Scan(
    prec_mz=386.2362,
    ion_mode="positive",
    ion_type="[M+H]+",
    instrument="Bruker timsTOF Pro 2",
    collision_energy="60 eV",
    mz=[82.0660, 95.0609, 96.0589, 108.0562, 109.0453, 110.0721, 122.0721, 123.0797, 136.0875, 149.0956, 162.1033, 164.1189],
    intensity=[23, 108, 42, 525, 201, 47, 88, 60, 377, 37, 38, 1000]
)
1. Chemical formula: C21H28FN5O
2. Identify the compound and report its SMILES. c1nn(C)cc1N1CCCC(NC(=O)NC2(Cc3cccc(F)c3)CCC2)C1
